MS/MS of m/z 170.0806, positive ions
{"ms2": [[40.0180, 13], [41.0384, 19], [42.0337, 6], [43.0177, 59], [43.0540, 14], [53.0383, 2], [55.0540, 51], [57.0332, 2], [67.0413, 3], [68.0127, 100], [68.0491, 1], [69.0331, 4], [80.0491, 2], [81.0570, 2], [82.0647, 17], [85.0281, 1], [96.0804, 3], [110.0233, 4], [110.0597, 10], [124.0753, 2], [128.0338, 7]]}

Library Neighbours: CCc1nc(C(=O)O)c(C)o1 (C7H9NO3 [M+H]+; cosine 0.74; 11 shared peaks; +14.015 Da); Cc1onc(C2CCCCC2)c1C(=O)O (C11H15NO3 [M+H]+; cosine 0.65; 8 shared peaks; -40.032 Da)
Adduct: [M+H]+
Candidate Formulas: C6H13F2NS (-2.1 ppm), C8H11NO3 (-3.4 ppm)
Formula: C8H11NO3
Precursor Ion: C8H12NO3+
Fragments: 128.0338 C5H6NO3+; 110.0597 C6H8NO+; 110.0233 C5H4NO2+; 96.0804 C6H10N+; 82.0647 C5H8N+; 68.0127 C3H2NO+; 43.0540 C3H7+; 41.0384 C3H5+
Smiles: Cc1oc(C(C)C)nc1C(=O)O
Instrument: Orbitrap ID-X
Collision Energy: NCE 60%
